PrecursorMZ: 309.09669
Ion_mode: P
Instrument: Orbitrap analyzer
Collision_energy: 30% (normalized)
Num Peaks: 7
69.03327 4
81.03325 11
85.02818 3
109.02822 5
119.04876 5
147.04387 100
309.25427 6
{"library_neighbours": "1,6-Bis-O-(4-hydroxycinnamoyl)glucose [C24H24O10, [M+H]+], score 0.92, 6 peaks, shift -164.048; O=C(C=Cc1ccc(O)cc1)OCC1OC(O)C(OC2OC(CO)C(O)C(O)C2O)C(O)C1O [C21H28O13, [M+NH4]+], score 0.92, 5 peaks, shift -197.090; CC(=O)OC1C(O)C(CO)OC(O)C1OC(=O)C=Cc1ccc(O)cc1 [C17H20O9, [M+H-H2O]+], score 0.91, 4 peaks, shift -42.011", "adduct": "[M+H-H2O]+", "formula": "C15H18O8", "class": "Cinnamic acids and derivatives / Hydroxycinnamic acids and derivatives", "name": "beta-D-Glucopyranose, 1-O-[(2E)-3-(2-hydroxyphenyl)-1-oxo-2-propen-1-yl]-", "smiles": "O=C(C=Cc1ccccc1O)OC1OC(CO)C(O)C(O)C1O"}
